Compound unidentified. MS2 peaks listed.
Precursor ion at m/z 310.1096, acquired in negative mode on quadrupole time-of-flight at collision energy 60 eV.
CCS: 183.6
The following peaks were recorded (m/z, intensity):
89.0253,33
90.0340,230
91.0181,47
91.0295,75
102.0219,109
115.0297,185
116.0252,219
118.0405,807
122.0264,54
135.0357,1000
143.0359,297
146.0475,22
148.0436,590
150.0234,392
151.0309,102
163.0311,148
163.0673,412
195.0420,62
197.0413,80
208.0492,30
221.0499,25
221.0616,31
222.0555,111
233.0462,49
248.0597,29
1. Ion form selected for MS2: [M-H]-
2. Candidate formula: C16H14FN5O
3. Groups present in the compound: amide, aniline nitrogen, benzene ring, pyrazole, aryl fluoride
4. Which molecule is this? N-[2-(cyclopropylamino)-6-fluorophenyl]pyrazolo[1,5-b]pyridazine-3-carboxamide
5. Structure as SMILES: O=C(Nc1c(F)cccc1NC1CC1)c1cnn2ncccc12
